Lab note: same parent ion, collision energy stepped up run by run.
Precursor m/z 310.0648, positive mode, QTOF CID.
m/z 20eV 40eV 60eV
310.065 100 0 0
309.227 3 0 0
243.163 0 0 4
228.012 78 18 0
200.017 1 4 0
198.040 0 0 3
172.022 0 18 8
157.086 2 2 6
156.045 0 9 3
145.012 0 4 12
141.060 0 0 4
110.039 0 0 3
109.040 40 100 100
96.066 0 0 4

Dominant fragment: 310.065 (C16H12N3O2S+) at low energy, 109.040 (C5H5N2O+) at high energy.
- Which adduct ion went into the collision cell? [M+H-NH3]+
- Annotate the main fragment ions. 228.012 C12H6NO2S+; 172.022 C10H6NS+; 109.040 C5H5N2O+
- Chemical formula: C16H14N4O2S
- Structure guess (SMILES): Cn1nccc1C(=O)Nc1sc(-c2ccccc2)cc1C(N)=O
